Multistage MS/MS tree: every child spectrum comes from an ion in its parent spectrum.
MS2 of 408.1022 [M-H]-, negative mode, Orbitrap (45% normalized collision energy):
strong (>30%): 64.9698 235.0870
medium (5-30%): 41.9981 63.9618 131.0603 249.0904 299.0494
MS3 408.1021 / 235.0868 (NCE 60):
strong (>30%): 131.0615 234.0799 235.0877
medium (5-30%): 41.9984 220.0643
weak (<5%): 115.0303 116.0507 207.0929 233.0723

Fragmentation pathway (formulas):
C21H18N3O4S-, minus C6H7NO3S gives C15H11N2O-
Q: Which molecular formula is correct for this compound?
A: C21H19N3O4S
Q: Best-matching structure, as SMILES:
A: Cc1ccc(-c2noc(-c3cccc(S(=O)(=O)NCc4ccc(C)o4)c3)n2)cc1
Q: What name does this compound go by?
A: N-[(5-METHYLFURAN-2-YL)METHYL]-3-[3-(4-METHYLPHENYL)-1,2,4-OXADIAZOL-5-YL]BENZENE-1-SULFONAMIDE
